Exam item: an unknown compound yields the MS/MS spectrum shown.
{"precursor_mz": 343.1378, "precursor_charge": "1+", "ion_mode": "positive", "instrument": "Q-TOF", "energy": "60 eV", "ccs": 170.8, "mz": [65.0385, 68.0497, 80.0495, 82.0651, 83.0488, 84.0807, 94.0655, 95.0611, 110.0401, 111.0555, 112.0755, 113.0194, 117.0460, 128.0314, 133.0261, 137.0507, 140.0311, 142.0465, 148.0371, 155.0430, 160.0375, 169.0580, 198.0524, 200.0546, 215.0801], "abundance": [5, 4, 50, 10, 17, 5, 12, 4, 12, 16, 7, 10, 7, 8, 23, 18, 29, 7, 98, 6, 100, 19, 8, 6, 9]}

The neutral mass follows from [M+H]+ as 343.1378 - 1.0073 = 342.1305 Da.
Taking C15H17F3N4O2 from the 66 candidates at 10 ppm (+0.5 ppm error, RDBE 8).
Key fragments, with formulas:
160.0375 C7H5F3N+, loss of C8H13N3O2
148.0371 C6H5F3N+, loss of C9H13N3O2
140.0311 C7H4F2N+, loss of C8H14FN3O2
137.0507 C7H6FN2+, loss of C8H12F2N2O2
111.0555 C5H7N2O+, loss of C10H11F3N2O
83.0488 C5H7O+, loss of C10H11F3N4O
80.0495 C5H6N+, loss of C10H12F3N3O2
Assign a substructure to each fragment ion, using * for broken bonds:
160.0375 *Cc1ncccc1C(F)(F)F
148.0371 *c1ncccc1C(F)(F)F
111.0555 *CC(*)c1nc(C)no1
83.0488 *CC1CCC(*)O1
Taken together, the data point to Cc1noc(C2CCC(CNCc3ncccc3C(F)(F)F)O2)n1 (C15H17F3N4O2).
